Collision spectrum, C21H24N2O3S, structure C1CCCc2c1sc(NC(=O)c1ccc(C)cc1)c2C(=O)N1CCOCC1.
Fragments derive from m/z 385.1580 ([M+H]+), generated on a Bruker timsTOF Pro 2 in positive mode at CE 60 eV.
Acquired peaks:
M/Z;Rel. Int. (%)
119.050;100
91.055;61
88.076;22
70.066;2
CCS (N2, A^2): 195.3
